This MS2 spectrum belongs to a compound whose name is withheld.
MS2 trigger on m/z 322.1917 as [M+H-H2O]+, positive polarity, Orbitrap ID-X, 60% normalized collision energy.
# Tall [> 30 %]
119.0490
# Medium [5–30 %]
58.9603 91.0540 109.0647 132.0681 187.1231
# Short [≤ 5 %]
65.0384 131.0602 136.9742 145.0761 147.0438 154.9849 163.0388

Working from [M+H-H2O]+: M = 322.1917 + 17.0033 = 339.1950 Da.
Mass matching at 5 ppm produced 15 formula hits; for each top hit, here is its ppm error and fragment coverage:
C20H25N3O2 +0.9 ppm, 90%
C17H26FN3O3 -2.5 ppm, 91%
C18H30NO3P -4.0 ppm, 79%
C19H30ClNO2 -4.5 ppm, 78%
Result: C20H25N3O2 (+0.9 ppm, RDBE 10). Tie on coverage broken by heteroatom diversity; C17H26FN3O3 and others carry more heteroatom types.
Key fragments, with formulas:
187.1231 C12H15N2+, loss of C8H9NO
132.0681 C8H8N2+, loss of C12H16NO
119.0490 C8H7O+, loss of C12H17N3
91.0540 C7H7+, loss of C13H17N3O
Parts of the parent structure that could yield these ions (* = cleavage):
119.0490 *C(=O)c1ccc(C)cc1
91.0540 *c1ccc(C)cc1
Our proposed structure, Cc1ccc(C(=O)NCCCCCC(=O)Nc2ccccc2N)cc1, matches the formula C20H25N3O2.
